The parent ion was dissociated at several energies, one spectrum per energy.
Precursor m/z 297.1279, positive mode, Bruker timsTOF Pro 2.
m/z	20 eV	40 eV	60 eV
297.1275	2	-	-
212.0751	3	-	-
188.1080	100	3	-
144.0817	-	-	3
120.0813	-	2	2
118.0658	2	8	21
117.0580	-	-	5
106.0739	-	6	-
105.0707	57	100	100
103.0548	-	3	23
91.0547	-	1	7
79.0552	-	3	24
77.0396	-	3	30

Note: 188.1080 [C12H14NO+] is the top peak at low CE, replaced by 105.0707 [C8H9+] once the energy is high.
Precursor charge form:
[M+H]+
Which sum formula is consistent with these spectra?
C14H20N2O3S
2D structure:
c1cccc(CNS(=O)(=O)CC)c1CN1CCCC1=O
